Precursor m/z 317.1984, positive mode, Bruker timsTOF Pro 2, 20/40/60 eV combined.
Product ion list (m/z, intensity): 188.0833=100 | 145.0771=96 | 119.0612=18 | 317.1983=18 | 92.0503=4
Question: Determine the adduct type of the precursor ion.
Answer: [M+H]+
Question: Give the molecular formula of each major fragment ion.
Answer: 188.0833 C10H10N3O+; 145.0771 C9H9N2+; 119.0612 C7H7N2+; 92.0503 C6H6N+
Question: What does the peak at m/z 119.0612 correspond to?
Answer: C7H7N2+
Question: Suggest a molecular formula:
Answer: C17H24N4O2
Question: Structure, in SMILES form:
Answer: Cc1ccc2nc(CNC(=O)N3CC(C)OC(C)(C)C3)cn2c1
